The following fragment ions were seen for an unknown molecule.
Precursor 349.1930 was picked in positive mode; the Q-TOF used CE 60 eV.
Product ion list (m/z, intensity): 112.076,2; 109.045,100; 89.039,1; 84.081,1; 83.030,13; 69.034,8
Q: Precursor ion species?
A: [M+H]+
Q: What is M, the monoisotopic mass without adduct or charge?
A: 348.1849
Q: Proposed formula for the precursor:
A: C19H26FN2O3+
Q: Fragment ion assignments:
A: 109.045 C7H6F+; 69.034 C4H5O+
Q: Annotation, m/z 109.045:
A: C7H6F+
Q: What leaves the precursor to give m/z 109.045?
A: C12H20N2O3
Q: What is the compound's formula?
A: C19H25FN2O3
Q: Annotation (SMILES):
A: CC1CC(=O)NC(C(=O)N2CCC(OCc3ccc(F)cc3)CC2)C1
